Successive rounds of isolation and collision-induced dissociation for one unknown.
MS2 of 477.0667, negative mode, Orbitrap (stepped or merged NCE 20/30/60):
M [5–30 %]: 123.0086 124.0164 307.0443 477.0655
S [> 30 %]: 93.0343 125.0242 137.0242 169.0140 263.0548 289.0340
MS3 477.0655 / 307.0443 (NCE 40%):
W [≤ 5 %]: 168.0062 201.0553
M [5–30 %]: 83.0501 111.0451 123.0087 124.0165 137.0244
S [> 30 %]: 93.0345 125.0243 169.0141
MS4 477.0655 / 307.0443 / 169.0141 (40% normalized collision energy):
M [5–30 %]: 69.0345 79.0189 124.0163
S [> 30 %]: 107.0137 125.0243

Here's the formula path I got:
C21H17O13-, minus C7H6O5 gives C14H11O8-, minus C7H6O3 gives C7H5O5-
Q: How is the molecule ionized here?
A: [M-H]-
Q: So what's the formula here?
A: C21H18O13
Q: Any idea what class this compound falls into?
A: Benzenoids > Benzene and substituted derivatives > Benzoic acids and derivatives
Q: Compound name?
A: 3,5-Di-O-galloylshikimic acid
Q: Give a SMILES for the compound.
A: O=C(O)C1=CC(OC(=O)c2cc(O)c(O)c(O)c2)C(O)C(OC(=O)c2cc(O)c(O)c(O)c2)C1
